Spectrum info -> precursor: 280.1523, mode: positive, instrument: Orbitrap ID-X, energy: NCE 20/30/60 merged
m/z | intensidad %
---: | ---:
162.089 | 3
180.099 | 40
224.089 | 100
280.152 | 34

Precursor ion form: [M+Na]+
Which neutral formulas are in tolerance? C13H23NO4 (+1.4 ppm), C14H19N5 (-3.8 ppm)
Predicted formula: C13H23NO4
The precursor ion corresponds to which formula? C13H23NNaO4+
Identify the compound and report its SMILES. CC(C)(C)OC(=O)N1CCCC(CCC(=O)O)C1
